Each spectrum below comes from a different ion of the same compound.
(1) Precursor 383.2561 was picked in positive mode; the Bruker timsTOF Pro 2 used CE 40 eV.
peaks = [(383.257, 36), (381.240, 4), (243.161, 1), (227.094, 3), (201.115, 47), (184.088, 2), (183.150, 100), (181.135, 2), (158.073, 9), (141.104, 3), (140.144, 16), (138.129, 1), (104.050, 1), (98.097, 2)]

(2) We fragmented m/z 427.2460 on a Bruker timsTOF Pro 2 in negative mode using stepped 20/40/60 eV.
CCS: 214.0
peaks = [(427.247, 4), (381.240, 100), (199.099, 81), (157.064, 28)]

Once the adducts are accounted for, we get 382.2488 from 383.2561 as [M+H]+, 382.2478 from 427.2460 as [M+HCOO]-.
FORMULA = C21H30N6O
FRAGMENTS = from the [M+H]+ precursor, 201.115 C11H13N4+, 183.150 C10H19N2O+, 158.073 C9H8N3+, 140.144 C9H18N+
NAME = 3-phenyl-N-[(1-propylpiperidin-4-yl)methyl]-5H,6H,7H,8H-[1,2,4]triazolo[4,3-a]pyrazine-7-carboxamide
SMILES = c1ccccc1-c1nnc2n1CCN(C(=O)NCC1CCN(CCC)CC1)C2
